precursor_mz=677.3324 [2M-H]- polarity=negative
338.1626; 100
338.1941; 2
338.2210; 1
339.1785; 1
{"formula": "C18H21N5O2", "fragments": "338.1626 C18H20N5O2-", "rdbe": "11", "instrument": "Bruker timsTOF Pro 2", "collision_energy": "40 eV", "ccs": "251.8"}
